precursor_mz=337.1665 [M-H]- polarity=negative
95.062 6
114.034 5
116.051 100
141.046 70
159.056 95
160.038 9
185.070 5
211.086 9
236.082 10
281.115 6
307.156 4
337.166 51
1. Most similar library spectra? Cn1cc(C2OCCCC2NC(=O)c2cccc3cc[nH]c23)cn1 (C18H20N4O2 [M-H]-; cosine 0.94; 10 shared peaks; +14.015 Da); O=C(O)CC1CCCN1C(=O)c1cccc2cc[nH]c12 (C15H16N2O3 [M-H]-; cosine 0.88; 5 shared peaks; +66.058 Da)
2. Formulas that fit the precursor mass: C19H30OS2 (-0.1 ppm), C19H22N4O2 (-1.5 ppm), C11H27ClN8S (-8.9 ppm); 37 CHNOPSFCl formulas within 10 ppm
3. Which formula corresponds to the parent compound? C19H22N4O2
4. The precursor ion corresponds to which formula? C19H21N4O2-
5. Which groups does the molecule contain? amide; benzene ring; indole; pyrazole
6. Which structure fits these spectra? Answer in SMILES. CCn1cc(C2OCCCC2NC(=O)c2cccc3cc[nH]c23)cn1
7. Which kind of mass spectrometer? Bruker timsTOF Pro 2
8. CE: 40 eV
9. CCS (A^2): 180.5
